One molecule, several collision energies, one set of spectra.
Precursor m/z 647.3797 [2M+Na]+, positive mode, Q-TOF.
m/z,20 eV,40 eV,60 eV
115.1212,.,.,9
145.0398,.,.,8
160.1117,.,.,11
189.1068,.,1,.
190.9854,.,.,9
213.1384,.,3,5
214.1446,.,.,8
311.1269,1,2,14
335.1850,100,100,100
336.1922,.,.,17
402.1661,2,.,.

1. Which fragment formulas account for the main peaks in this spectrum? 335.1850 C18H24N4NaO+; 160.1117 C11H14N+
2. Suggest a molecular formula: C18H24N4O
3. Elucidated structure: CN(C(=O)Cc1ccn(C)n1)C1CCCN(c2ccccc2)C1
